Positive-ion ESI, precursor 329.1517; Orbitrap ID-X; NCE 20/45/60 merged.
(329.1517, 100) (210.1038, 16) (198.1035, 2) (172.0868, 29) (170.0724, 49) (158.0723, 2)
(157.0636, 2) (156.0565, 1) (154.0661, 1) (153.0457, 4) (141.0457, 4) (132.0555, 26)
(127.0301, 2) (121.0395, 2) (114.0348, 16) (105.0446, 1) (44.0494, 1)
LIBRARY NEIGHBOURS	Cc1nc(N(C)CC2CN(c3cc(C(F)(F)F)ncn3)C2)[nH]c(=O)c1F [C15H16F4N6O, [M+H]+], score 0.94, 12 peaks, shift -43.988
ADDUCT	[M+H]+
FORMULA	C16H17FN6O
PRECURSOR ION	C16H18FN6O+
SMILES	Cc1nc(N(C)CC2CN(c3ccc(C#N)cn3)C2)[nH]c(=O)c1F
